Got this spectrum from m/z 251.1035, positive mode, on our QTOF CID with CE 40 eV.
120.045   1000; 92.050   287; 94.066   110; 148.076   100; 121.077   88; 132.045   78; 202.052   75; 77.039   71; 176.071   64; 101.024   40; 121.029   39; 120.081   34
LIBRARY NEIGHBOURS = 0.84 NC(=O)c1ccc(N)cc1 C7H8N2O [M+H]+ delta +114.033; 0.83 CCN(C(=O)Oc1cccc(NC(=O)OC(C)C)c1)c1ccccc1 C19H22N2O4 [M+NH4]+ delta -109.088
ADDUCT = [M+H]+
NEUTRAL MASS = 250.0954
CANDIDATE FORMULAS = C13H10N6 (-1.9 ppm), C15H13F3 (-2.8 ppm), C12H14N2O4 (+3.5 ppm), C10H19FN2S2 (-4.6 ppm), C12H14F4O (-7.4 ppm); 15 CHNOPSFCl formulas within 10 ppm
FORMULA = C12H14N2O4
FRAGMENTS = 148.076 C9H10NO+; 121.077 C7H9N2+; 120.045 C7H6NO+; 94.066 C6H8N+; 92.050 C6H6N+
DIAGNOSTIC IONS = 77.039 = phenyl
NAME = 3-{[4-(methylcarbamoyl)phenyl]carbamoyl}propanoic acid
SMILES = CNC(=O)c1ccc(NC(=O)CCC(=O)O)cc1
